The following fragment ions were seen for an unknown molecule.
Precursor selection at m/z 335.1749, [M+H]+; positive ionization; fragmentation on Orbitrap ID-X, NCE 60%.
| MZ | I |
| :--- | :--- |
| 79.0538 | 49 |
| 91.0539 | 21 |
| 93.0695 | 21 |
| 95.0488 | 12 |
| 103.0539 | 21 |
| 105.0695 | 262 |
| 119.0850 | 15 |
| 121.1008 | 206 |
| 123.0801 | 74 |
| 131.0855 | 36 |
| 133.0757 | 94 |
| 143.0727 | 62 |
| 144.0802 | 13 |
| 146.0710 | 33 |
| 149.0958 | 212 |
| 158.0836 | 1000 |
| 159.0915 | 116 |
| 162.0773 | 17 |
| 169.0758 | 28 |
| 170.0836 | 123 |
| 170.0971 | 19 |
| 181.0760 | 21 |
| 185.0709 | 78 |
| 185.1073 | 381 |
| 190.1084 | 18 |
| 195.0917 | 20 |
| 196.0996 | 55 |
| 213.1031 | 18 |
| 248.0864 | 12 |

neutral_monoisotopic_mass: 334.1681
Precursor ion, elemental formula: C21H23N2O2+
Which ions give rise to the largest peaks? 185.1073 C12H13N2+; 158.0836 C10H10N2+; 105.0695 C8H9+
Lost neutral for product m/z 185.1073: C9H10O2
Proposed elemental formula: C21H22N2O2
Top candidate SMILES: Cc1ccc2cccc(NC(=O)C(C)Oc3ccc(C)c(C)c3)c2n1
